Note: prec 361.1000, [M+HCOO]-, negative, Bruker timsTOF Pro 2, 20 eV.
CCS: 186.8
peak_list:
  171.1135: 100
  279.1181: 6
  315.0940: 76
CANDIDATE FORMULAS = C14H21ClN2O2S (+1.8 ppm), C11H22ClFN2O3S (-1.8 ppm), C9H15F3N4O5 (+7.4 ppm); 62 CHNOPSFCl formulas within 10 ppm
FORMULA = C14H21ClN2O2S
FRAGMENTS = 315.0940 C14H20ClN2O2S-, 279.1181 C14H19N2O2S-, 171.1135 C8H15N2O2-
SMILES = CC(C)(C)CC(=O)NCC(=O)NCCc1ccc(Cl)s1
NAME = N-({[2-(5-chlorothiophen-2-yl)ethyl]carbamoyl}methyl)-3,3-dimethylbutanamide
